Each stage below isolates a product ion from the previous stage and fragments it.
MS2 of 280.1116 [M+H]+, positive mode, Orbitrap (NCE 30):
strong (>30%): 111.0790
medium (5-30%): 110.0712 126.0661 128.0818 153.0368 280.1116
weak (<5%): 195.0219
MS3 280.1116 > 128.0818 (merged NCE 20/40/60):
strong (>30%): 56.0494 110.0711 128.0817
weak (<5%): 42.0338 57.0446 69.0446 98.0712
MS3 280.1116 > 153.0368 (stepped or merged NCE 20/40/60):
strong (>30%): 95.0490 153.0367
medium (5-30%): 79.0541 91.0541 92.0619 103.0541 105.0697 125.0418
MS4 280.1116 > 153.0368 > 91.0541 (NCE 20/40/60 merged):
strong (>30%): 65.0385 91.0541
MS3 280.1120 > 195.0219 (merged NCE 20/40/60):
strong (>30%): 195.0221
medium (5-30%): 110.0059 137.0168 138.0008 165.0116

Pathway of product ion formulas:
C13H18N3O2S+ -(C5H9N3O)-> C8H9OS+ -(CH2OS)-> C7H7+
Which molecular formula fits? C13H17N3O2S. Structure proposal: Cc1ccc(S(=O)(=O)Cc2nnc(C)n2C)cc1C.
